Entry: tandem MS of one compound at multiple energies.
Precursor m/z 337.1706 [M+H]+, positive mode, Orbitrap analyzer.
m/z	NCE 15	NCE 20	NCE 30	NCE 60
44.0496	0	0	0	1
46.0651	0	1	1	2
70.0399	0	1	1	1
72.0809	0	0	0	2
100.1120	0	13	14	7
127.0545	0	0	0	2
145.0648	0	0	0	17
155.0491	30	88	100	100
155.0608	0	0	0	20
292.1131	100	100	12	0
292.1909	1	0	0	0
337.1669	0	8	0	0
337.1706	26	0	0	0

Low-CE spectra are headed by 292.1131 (C19H15FNO+); high-CE spectra are headed by 155.0491 (C11H7O+).
What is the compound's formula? C21H21FN2O. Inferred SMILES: CN(C)C(CNC(=O)c1ccc2ccccc2c1)c1ccc(F)cc1.
